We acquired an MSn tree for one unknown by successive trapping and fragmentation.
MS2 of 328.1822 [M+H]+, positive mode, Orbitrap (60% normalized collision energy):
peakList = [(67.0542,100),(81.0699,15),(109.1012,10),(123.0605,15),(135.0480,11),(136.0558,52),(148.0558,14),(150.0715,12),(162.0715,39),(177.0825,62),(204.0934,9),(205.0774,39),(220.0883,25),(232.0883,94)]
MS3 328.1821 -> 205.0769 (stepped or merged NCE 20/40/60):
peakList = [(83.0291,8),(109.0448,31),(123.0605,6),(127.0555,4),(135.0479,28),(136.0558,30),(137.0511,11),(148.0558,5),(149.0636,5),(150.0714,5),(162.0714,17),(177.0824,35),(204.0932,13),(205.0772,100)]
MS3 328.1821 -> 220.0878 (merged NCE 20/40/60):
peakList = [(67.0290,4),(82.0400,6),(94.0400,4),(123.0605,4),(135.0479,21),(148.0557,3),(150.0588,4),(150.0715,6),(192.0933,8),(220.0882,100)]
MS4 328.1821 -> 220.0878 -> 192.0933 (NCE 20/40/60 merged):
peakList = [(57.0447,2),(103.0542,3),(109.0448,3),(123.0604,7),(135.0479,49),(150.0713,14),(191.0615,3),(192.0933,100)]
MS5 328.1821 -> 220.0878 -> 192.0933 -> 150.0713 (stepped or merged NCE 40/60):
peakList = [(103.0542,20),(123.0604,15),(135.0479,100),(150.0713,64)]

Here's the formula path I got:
C19H23FN3O+ -(C8H13N)-> C11H10FN2O+
C19H23FN3O+ -(C8H12)-> C11H11FN3O+ -(CO)-> C10H11FN3+ -(CH2N2)-> C9H9FN+
Q: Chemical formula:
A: C19H22FN3O
Q: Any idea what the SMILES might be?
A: c1(-n2ccnc(NCCC3=CCCCC3)c2=O)ccc(C)c(F)c1
